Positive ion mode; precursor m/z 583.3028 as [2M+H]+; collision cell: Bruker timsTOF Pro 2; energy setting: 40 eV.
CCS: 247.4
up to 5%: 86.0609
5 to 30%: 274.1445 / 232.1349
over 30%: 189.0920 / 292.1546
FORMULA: C16H21NO4
PRECURSOR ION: C32H43N2O8+
FRAGMENTS: 292.1546 C16H22NO4+; 274.1445 C16H20NO3+; 232.1349 C14H18NO2+; 189.0920 C12H13O2+; 86.0609 C4H8NO+
RDBE: 7
SMILES: CC(CC(=O)O)NC(=O)c1ccc(C2CCOCC2)cc1
